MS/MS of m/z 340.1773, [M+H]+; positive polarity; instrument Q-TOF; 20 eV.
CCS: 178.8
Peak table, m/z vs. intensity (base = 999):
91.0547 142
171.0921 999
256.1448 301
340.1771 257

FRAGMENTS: 256.1448 C15H18N3O+; 171.0921 C11H11N2+; 91.0547 C7H7+
DIAGNOSTIC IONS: 91.0547 = benzyl/tropylium
FORMULA: C18H21N5O2
SMILES: Cc1noc(C2COCCN2Cc2nccn2Cc2ccccc2)n1
